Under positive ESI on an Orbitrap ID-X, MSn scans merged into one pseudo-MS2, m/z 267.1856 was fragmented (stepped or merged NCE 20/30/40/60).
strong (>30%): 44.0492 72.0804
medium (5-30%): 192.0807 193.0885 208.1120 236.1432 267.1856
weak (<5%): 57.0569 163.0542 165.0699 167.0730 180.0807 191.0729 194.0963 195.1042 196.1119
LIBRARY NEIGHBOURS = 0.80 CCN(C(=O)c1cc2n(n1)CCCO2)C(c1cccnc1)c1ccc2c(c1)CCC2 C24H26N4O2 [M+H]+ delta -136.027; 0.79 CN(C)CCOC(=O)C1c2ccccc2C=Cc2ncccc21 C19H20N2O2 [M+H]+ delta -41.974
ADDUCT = [M+H]+
CANDIDATE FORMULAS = C18H22N2 (+0.1 ppm), C8H20F2N8 (+1.6 ppm), C10H26N4O2S (+2.5 ppm), C15H23FN2O (-4.2 ppm)
FORMULA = C18H22N2
PRECURSOR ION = C18H23N2+
FRAGMENTS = 236.1432 C17H18N+; 208.1120 C15H14N+; 193.0885 C14H11N+; 192.0807 C14H10N+; 191.0729 C14H9N+; 72.0804 C4H10N+; 57.0569 C3H7N+; 44.0492 C2H6N+
CLASS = Benzazepines / Dibenzazepines
NAME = desipramine
SMILES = c1ccc2c(c1)CCc1ccccc1N2CCCNC
